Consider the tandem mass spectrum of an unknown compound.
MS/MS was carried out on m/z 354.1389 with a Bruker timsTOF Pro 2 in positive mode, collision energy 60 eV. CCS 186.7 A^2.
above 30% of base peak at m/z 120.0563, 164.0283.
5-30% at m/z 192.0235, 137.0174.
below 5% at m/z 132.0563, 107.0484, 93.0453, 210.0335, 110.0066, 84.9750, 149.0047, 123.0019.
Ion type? [M+H]+
Proposed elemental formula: C18H19N5OS
Translate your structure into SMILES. Cn1cc(-c2nc(C(=O)N3CCC(c4ccncc4)CC3)cs2)cn1
Name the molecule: 4-{1-[2-(1-methyl-1H-pyrazol-4-yl)-1,3-thiazole-4-carbonyl]piperidin-4-yl}pyridine
